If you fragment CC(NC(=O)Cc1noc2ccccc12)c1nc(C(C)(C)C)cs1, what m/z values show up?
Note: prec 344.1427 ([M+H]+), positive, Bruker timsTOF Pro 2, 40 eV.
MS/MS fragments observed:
<mz_values>152.054 153.061 160.040 168.085</mz_values>
<intensity_values>59 181 37 1000</intensity_values>
CCS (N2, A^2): 182.2
